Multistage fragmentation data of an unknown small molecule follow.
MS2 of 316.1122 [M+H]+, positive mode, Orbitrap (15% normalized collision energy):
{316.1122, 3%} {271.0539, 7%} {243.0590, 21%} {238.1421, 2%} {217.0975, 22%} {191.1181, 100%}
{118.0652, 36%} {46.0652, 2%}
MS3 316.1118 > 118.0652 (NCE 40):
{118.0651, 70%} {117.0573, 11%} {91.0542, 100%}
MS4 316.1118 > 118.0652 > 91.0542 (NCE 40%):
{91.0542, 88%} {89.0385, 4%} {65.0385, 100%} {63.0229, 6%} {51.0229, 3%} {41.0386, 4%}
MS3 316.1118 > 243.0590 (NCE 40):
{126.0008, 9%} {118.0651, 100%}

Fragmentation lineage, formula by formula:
C16H18N3O2S+ -(C8H10N2O2S)-> C8H8N+ -(CHN)-> C7H7+
C16H18N3O2S+ -(C3H7NO)-> C13H11N2OS+
Formula: C16H17N3O2S
Smiles: CCNC(=O)C1Cc2ccccc2N1C(=O)Nc1cccs1
